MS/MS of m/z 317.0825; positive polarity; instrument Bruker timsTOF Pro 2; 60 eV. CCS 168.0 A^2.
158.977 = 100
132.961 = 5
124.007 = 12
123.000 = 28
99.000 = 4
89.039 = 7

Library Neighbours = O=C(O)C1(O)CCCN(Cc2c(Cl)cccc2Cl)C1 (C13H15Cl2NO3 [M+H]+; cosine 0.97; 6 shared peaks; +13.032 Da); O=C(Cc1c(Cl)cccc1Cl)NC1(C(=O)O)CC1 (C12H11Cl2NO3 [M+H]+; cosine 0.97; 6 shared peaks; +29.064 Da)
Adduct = [M+H]+
Neutral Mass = 316.0745
Formula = C14H18Cl2N2O2
Groups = amide; tertiary amine; benzene ring; morpholine; aryl chloride
Smiles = CC(=O)NCC1CN(Cc2cccc(Cl)c2Cl)CCO1
